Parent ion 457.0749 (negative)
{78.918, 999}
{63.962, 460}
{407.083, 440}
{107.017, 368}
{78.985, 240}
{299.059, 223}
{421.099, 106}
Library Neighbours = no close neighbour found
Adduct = [M+Cl]-
Formula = C20H23ClN2O4S
Fragments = 407.083 C19H20ClN2O4S-; 107.017 C3H7O2S-; 63.962 O2S-
Smiles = CCCS(=O)(=O)N1CCCc2cc(NC(=O)c3cc(Cl)ccc3OC)ccc21
Name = 5-chloro-2-methoxy-N-[1-(propane-1-sulfonyl)-1,2,3,4-tetrahydroquinolin-6-yl]benzamide
Instrument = Orbitrap ID-X
Collision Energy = merged NCE 15/20/60
